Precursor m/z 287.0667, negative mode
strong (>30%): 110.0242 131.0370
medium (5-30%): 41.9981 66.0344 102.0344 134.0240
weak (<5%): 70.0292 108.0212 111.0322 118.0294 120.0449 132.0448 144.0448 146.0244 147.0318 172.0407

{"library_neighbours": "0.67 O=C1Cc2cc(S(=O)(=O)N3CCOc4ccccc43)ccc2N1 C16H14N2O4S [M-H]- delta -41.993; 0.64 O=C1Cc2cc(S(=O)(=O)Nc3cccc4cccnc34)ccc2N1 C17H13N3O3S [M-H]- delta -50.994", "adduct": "[M-H]-", "formula": "C14H12N2O5", "diagnostic_ions": "41.9981 = cyanate", "smiles": "c1cc2c(cc1C(=O)O)C(=O)N(C1CCC(=O)NC1=O)C2", "instrument": "Orbitrap ID-X", "collision_energy": "NCE 60%"}
